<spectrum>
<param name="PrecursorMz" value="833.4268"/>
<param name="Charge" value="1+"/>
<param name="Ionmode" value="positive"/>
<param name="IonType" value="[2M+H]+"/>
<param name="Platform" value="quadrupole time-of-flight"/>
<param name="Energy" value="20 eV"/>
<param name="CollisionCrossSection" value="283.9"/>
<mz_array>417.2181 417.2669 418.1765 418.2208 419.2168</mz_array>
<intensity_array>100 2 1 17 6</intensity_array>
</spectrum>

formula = C21H29ClN6O
precursor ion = C42H59Cl2N12O2+
